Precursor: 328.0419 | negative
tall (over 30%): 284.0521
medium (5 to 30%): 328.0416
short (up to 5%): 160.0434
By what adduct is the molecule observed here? [M-H]-
Elemental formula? C14H16ClNO4S
Count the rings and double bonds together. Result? 7
Elucidated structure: Cc1c(Cl)cc(S(=O)(=O)N2CC3CC2(C)C3)cc1C(=O)O
Instrument: Bruker timsTOF Pro 2
Collision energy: stepped 20/40/60 eV
CCS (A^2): 183.9
